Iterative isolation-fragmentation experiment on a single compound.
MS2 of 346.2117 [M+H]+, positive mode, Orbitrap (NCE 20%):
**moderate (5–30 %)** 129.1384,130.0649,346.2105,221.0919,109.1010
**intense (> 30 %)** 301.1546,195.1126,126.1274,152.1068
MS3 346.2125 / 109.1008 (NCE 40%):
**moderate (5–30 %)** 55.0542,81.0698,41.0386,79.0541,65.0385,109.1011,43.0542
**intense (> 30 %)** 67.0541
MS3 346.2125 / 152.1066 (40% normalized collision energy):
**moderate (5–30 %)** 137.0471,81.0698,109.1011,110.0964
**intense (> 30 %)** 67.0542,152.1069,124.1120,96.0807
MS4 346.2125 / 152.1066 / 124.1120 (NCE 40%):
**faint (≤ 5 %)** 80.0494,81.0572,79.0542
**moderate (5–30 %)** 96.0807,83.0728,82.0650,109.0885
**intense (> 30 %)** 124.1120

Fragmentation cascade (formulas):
C19H28N3O3+, minus C11H15N3O3 gives C8H13+
C19H28N3O3+, minus C10H14N2O2 gives C9H14NO+, minus CO gives C8H14N+
Formula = C19H27N3O3
Smiles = COc1ccc(C(=O)N(C)C)cc1NC(=O)N1CCCC1C1CCC1
